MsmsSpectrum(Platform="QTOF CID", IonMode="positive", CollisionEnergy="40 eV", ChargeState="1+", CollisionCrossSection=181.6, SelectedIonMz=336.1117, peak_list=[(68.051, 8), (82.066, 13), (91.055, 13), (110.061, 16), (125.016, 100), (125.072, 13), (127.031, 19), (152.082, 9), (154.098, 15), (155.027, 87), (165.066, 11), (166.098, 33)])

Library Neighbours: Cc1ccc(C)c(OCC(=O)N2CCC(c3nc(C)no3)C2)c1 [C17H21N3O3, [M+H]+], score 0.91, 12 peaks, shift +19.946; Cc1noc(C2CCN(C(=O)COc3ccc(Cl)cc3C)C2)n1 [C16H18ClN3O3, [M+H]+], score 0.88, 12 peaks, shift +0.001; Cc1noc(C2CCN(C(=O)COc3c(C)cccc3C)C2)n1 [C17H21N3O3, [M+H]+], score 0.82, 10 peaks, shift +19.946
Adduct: [M+H]+
Formula: C16H18ClN3O3
Fragments: 166.098 C8H12N3O+, 155.027 C8H8ClO+, 125.016 C7H6Cl+
Diagnostic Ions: 125.016 = chlorobenzyl
Smiles: Cc1noc(C2CCN(C(=O)COc3cccc(Cl)c3C)C2)n1
